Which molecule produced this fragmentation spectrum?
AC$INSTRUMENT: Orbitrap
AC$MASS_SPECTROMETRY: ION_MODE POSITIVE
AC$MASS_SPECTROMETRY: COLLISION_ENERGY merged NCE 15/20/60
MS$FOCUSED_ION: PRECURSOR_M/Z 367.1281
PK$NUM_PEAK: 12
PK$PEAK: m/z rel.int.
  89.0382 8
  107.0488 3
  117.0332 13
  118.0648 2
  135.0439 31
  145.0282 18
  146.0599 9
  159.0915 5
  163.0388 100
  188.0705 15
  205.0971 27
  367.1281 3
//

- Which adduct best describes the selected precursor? [M+H]+
- Can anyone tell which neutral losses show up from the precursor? C9H6O3 (a caffeoyl unit) to 205.0971
- What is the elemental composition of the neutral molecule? C20H18N2O5
- Can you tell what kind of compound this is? Organic acids and derivatives / Carboxylic acids and derivatives
- Give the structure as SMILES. O=C(C=Cc1ccc(O)c(O)c1)NC(Cc1c[nH]c2ccccc12)C(=O)O
- Title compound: N-Caffeoyltryptophan
- Typical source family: Rubiaceae
